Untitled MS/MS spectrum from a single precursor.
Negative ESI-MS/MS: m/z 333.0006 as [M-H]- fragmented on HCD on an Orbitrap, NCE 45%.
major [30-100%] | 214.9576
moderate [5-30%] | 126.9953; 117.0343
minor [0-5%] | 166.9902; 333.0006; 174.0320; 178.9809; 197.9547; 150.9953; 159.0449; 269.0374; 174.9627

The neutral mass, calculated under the [M-H]- assumption, is 333.0006 + 1.0073 = 334.0079 Da.
How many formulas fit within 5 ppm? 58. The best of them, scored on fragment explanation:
C13H12ClFO5S +0.2 ppm, 100%
C12H12FO6PS +0.8 ppm, 100%
C9H11ClN6O2S2 +1.6 ppm, 100%
C11H8F2N2O6S +2.3 ppm, 100%
C16H11ClO4S +3.6 ppm, 100%
Tied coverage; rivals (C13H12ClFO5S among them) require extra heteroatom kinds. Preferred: C16H11ClO4S, +3.6 ppm, RDBE 11.
Reading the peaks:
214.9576 C8H4ClO3S-, loss of C8H6O
117.0343 C8H5O-, loss of C8H5ClO3S
Parts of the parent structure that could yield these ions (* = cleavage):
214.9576 *C(=O)CS(=O)(=O)c1ccc(Cl)cc1
117.0343 *c1cc2ccccc2o1
It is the C16H11ClO4S compound drawn as O=C(CS(=O)(=O)c1ccc(Cl)cc1)c1cc2ccccc2o1.
